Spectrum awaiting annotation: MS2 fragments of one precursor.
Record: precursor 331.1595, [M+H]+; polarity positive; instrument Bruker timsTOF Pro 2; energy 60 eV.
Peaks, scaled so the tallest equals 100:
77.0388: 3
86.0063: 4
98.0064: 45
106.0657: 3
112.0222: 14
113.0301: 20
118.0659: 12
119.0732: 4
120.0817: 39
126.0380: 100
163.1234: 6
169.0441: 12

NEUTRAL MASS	330.1514
PRECURSOR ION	C17H23N4OS+
FORMULA	C17H22N4OS
RDBE	9
GROUPS	aniline nitrogen, urea, benzene ring, piperazine, thiazole
SMILES	c1cnc(C(C)CNC(=O)N2CCN(c3ccccc3)CC2)s1
NAME	4-phenyl-N-[2-(1,3-thiazol-2-yl)propyl]piperazine-1-carboxamide
